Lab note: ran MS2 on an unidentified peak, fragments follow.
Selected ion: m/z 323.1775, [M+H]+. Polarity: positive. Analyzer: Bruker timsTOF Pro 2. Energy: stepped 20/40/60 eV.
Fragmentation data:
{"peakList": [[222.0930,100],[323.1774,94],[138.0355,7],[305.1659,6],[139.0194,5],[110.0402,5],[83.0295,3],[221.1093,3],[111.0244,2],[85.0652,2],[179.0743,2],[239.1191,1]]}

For [M+H]+ the neutral molecule weighs 323.1775 - 1.0073 = 322.1702.
We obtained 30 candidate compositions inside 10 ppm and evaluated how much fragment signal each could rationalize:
C10H23FN8OS +0.8 ppm, 93%
C17H23FN2O3 +3.0 ppm, 100%
C20H22N2O2 +6.5 ppm, 94%
C10H20F2N8O2 +7.7 ppm, 91%
The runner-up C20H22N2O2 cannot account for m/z 110.0402, which C17H23FN2O3 explains as C6H5FN+.
Most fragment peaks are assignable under C17H23FN2O3, so it is kept (+3.0 ppm, RDBE 7).
Observed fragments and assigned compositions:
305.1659 C17H22FN2O2+, loss of water (H2O)
222.0930 C12H13FNO2+, loss of C5H11NO
138.0355 C7H5FNO+, loss of C10H19NO2
110.0402 C6H5FN+, loss of C11H19NO3
Substructures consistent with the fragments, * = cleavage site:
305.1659 *CCCC(C*)NC(=O)c1cc(NC(=O)C(C)(C)C)ccc1F
110.0402 *Nc1ccc(F)c(*)c1
ID: N(C(=O)c1cc(NC(=O)C(C)(C)C)ccc1F)C1CCCOC1  FORMULA: C17H23FN2O3
